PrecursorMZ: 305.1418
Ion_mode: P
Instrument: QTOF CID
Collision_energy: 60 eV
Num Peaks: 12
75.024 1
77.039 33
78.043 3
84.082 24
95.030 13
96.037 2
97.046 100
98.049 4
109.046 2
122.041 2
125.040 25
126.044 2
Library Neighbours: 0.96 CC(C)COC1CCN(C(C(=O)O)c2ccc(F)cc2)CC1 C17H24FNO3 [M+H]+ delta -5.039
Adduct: [M+H]+
Candidate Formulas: C15H17FN4O2 (+3.2 ppm), C18H24S2 (+8.5 ppm), C10H20N6O3S (+9.1 ppm); 34 CHNOPSFCl formulas within 10 ppm
Formula: C15H17FN4O2
Diagnostic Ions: 84.082 = tetrahydropyridinium (piperidine type)
Smiles: O=C(O)C(c1ccc(F)cc1)N1CCCC(n2cncn2)C1
